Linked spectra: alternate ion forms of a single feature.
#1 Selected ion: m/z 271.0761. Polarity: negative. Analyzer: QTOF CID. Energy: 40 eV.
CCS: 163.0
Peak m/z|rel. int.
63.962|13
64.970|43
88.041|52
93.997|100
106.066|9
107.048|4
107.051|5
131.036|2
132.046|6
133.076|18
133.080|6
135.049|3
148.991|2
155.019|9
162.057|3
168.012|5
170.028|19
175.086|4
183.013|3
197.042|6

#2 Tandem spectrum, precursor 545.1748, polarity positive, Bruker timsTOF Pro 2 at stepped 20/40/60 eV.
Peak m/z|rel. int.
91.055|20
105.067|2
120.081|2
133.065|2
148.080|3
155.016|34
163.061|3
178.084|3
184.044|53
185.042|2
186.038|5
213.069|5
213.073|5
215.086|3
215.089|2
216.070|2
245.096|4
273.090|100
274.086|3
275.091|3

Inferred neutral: 272.0834 from 271.0761 as [M-H]-; 272.0838 from 545.1748 as [2M+H]+
Question: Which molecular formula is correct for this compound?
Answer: C11H16N2O4S
Question: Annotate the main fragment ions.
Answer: from the [2M+H]+ precursor, 273.090 C11H17N2O4S+, 213.069 C9H13N2O2S+, 184.044 C8H10NO2S+, 155.016 C7H7O2S+, 91.055 C7H7+
Question: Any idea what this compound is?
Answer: 2-methoxy-N-{[3-(methylsulfamoyl)phenyl]methyl}acetamide
Question: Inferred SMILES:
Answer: CNS(=O)(=O)c1cccc(CNC(=O)COC)c1
